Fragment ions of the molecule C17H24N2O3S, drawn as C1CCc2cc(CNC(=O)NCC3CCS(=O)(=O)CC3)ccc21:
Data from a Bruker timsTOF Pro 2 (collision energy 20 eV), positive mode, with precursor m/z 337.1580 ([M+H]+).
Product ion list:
131.086 999 C10H11+
147.048 103 C6H11O2S+
164.075 230 C6H14NO2S+
294.153 21
337.158 43 C17H25N2O3S+
